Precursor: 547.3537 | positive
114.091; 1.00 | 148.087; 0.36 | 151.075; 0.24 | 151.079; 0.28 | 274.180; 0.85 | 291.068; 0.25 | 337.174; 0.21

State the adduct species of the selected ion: [2M+H]+. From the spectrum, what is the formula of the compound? C17H23NO2. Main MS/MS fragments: 274.180 C17H24NO2+; 151.075 C9H11O2+; 148.087 C10H12O+; 114.091 C6H12NO+. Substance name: 2,2-dimethyl-N-(4-phenyloxan-4-yl)cyclopropane-1-carboxamide. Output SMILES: CC1(C)CC1C(=O)NC1(c2ccccc2)CCOCC1. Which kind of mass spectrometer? Bruker timsTOF Pro 2. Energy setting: 40 eV. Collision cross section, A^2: 241.8.
